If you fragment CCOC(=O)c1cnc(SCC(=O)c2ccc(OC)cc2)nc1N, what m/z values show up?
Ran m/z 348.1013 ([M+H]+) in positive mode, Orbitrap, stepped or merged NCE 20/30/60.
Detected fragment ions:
strong (>30%): 135.0439 [C8H7O2+] 348.1009 [C16H18N3O4S+]
medium (5-30%): 95.0489 [C6H7O+] 111.0009 [C4H3N2S+] 121.0646 [C8H9O+] 166.0070 [C6H4N3OS+] 184.0176 [C6H6N3O2S+] 212.0127 [C7H6N3O3S+] 212.0491 [C8H10N3O2S+] 240.0440 [C9H10N3O3S+]
weak (<5%): 95.0238 105.0446 [C6H5N2+] 125.0343 125.0595 302.0602 [C14H12N3O3S+] 320.0703 [C14H14N3O4S+]
